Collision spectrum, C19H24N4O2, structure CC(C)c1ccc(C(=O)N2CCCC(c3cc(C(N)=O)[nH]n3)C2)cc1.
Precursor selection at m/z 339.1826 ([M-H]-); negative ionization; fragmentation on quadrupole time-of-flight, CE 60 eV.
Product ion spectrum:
high [over 30%] | 80.038 [C4H4N2-]	93.046 [C5H5N2-]	106.054 [C6H6N2-]	121.076 [C7H9N2-]	305.141 [C18H17N4O-]
mid [5 to 30%] | 80.051 [C5H6N-]	90.036 [C6H4N-]	107.062 [C6H7N2-]	117.046 [C7H5N2-]	119.061 [C7H7N2-]	119.086 [C9H11-]	131.047	133.078 [C8H9N2-]	158.063 [C10H8NO-]
CCS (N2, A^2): 190.5
